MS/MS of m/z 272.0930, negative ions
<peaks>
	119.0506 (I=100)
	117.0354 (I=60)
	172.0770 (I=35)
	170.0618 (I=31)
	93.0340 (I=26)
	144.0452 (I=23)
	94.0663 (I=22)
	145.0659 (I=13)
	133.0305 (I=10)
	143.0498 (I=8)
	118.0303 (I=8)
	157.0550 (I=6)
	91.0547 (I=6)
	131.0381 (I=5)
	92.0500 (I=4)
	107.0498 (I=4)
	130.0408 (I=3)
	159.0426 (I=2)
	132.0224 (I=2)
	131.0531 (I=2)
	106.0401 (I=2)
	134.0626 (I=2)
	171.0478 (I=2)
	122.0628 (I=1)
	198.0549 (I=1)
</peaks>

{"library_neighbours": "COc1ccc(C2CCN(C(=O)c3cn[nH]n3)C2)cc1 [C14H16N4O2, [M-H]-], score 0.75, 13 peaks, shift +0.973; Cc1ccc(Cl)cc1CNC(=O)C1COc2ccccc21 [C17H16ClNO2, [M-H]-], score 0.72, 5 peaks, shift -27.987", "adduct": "[M-H]-", "candidate_formulas": "C7H17ClFN5O3 (-0.4 ppm), C15H15NO4 (+0.6 ppm), C10H15F4NO3 (+5.4 ppm); 25 CHNOPSFCl formulas within 10 ppm", "formula": "C15H15NO4", "fragments": "172.0770 C11H10NO-, 170.0618 C11H8NO-, 119.0506 C8H7O-, 117.0354 C8H5O-, 93.0340 C6H5O-", "groups": "carboxylic acid; amide; benzene ring; piperidine; furan", "smiles": "C1CCCN(C(=O)c2coc3ccccc23)C1C(=O)O", "instrument": "Bruker timsTOF Pro 2", "collision_energy": "60 eV", "ccs": "164.5"}
